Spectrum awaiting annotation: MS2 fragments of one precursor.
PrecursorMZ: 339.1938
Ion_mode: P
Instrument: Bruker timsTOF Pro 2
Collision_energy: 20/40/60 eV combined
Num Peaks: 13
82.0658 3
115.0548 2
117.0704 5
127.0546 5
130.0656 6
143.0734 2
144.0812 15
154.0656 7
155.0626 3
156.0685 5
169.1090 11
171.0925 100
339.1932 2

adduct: [M+H]+
formula: C18H22N6O
smiles: Cc1cccc(-c2[nH]ncc2CN2CCC(O)(Cn3ccnn3)C2)c1
